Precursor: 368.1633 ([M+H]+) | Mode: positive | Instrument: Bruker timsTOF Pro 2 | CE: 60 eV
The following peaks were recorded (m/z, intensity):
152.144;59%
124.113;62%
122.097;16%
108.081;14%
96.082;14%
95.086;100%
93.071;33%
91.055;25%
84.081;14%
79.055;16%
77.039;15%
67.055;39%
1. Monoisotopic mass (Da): 367.1550
2. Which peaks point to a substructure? 77.039 = phenyl
3. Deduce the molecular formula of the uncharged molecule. C19H26ClNO4
4. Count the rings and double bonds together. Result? 7
5. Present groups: carboxylic acid; tertiary amine; benzene ring; morpholine; aryl chloride
6. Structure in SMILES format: CC1CN(CCOc2ccc(C(=O)O)cc2Cl)CC2(CCCCC2)O1
7. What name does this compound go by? 3-chloro-4-(2-{2-methyl-1-oxa-4-azaspiro[5.5]undecan-4-yl}ethoxy)benzoic acid
